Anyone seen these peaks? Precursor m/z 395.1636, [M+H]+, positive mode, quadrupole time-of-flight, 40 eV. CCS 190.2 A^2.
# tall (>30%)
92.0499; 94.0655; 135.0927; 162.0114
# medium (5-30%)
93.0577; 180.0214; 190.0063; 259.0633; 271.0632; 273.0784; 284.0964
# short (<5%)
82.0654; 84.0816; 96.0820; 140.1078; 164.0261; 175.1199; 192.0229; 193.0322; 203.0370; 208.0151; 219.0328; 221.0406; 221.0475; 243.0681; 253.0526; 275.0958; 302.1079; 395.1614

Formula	C22H23ClN4O
Smiles	CN(Cc1cccnc1)CC1CCN(C(=O)c2ccc3ccc(Cl)cc3n2)C1
